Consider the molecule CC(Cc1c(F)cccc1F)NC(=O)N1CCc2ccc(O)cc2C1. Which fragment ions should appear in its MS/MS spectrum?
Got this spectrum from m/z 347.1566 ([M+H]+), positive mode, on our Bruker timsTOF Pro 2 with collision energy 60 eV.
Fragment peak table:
161.0479/11 [C9H7NO2+] 158.0611/24 133.0658/13 130.0661/24 127.0363/100 [C7H5F2+] 121.0654/81 105.0707/57 103.0549/43 93.0705/12 91.0548/17 79.0552/12 77.0395/29
CCS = 178.2
